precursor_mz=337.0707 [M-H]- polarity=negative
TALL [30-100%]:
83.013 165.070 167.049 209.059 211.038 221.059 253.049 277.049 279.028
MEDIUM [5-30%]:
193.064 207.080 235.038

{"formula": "C19H14O6", "fragments": "279.028 C16H7O5-; 277.049 C17H9O4-; 253.049 C15H9O4-; 235.038 C15H7O3-; 211.038 C13H7O3-; 209.059 C14H9O2-", "class": "Neoflavonoids / Neoflavones", "smiles": "CC(=O)c1c(O)c(C(C)=O)c2oc(=O)cc(-c3ccccc3)c2c1O", "name": "6,8-diacetyl-5,7-dihydroxy-4-phenyl-2H-chromen-2-one", "instrument": "Orbitrap ID-X", "collision_energy": "NCE 60%"}
